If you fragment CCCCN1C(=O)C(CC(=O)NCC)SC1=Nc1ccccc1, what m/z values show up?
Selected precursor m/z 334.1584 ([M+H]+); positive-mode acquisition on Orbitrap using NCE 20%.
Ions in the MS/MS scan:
# Strong
334.1575
# Medium
209.1105, 289.1002
# Weak
94.0648, 126.0547, 160.0424, 261.1052
